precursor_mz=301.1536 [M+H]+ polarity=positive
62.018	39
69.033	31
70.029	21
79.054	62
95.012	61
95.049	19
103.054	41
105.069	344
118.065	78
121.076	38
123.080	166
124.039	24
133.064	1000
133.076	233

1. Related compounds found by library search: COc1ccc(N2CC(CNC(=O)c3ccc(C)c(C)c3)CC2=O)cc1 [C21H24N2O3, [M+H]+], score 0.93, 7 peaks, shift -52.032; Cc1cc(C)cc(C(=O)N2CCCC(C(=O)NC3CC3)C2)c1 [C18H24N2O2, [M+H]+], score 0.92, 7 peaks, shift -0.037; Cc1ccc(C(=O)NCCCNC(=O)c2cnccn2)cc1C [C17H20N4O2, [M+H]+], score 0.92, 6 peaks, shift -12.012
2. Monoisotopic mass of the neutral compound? 300.1474
3. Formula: C17H20N2O3
4. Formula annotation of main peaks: 133.064 C9H9O+, 118.065 C8H8N+, 105.069 C8H9+, 103.054 C8H7+, 95.012 C5H3O2+
5. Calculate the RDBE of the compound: 9
6. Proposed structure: c1coc(C(=O)NCCCNC(=O)c2ccc(C)c(C)c2)c1
7. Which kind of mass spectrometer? Orbitrap ID-X
8. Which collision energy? 60% (normalized)
